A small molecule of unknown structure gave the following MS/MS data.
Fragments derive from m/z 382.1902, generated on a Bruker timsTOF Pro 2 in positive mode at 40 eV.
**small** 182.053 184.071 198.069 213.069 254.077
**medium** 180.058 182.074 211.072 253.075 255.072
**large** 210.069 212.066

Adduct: [M+H]+. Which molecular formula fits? C19H28ClN3O3. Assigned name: 1-{[5-chloro-2-(morpholin-4-yl)phenyl]methyl}-3-[(2,2-dimethyloxolan-3-yl)methyl]urea. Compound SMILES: CC1(C)OCCC1CNC(=O)NCc1cc(Cl)ccc1N1CCOCC1.
